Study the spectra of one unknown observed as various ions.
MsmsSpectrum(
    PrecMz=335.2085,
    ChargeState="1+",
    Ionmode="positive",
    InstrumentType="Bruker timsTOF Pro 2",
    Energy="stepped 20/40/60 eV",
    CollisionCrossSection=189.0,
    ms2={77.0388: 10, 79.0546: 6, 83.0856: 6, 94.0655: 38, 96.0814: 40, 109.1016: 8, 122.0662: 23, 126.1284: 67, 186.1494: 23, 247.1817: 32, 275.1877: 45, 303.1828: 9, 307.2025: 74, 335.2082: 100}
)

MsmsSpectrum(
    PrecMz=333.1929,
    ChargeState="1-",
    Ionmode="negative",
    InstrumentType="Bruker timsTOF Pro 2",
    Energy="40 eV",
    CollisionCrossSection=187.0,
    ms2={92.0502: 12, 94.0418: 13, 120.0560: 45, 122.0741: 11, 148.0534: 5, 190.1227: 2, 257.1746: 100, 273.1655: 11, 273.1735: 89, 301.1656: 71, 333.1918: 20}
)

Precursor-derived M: 334.2012 from 335.2085 as [M+H]+; 334.2002 from 333.1929 as [M-H]-.
FORMULA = C17H26N4O3
FRAGMENTS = from the [M+H]+ precursor, 275.1877 C15H23N4O+, 186.1494 C10H20NO2+, 126.1284 C8H16N+, 96.0814 C6H10N+, 94.0655 C6H8N+
SMILES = COC(=O)C(CC1CCCCC1)NC(=O)C1CCc2[nH]nnc2C1
